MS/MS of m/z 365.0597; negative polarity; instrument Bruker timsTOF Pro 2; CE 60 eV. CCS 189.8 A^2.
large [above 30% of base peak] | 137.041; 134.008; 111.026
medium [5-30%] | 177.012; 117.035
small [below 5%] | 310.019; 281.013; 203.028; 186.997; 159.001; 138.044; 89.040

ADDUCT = [M-H]-
FORMULA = C17H13F3N2O2S
SMILES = CC(NC(=O)c1ccc2ncsc2c1)c1ccc(F)cc1OC(F)F
NAME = N-[(1S)-1-[2-(difluoromethoxy)-4-fluorophenyl]ethyl]-1,3-benzothiazole-6-carboxamide
